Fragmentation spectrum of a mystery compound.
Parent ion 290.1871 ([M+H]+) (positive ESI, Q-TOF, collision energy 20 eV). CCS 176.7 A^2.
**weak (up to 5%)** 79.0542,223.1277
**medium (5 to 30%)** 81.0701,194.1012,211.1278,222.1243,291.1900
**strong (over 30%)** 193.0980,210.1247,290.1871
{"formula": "C16H23N3O2", "smiles": "C1CCC(c2nnc(CCC(=O)N3CCC34CCC4)o2)C1"}
